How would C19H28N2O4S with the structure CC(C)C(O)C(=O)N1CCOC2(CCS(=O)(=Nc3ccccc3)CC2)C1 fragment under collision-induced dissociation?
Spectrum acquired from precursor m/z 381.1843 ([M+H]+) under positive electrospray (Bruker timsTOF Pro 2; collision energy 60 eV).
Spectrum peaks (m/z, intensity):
77.039 37 C6H5+
79.055 83 C6H7+
85.011 30
92.050 999 C6H6N+
93.058 34 C6H7N+
108.045 63 C6H6NO+
113.042 104
146.064 41 C6H12NOS+
